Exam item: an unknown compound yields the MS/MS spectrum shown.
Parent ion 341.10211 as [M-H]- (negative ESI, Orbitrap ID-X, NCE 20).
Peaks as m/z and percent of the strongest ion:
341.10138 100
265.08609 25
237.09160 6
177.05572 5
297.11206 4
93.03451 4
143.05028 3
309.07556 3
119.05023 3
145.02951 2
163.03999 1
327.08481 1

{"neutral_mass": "342.1103", "neutral_losses": "CH4O (methanol) to 309.07556; CO2 (carbon dioxide) to 297.11206", "formula": "C19H18O6", "rdbe": "11", "groups": "carboxylic acid; ester; phenol; methoxy; benzene ring", "smiles": "COC(=O)C1C(c2ccc(O)cc2)C(C(=O)O)C1c1ccc(O)cc1"}
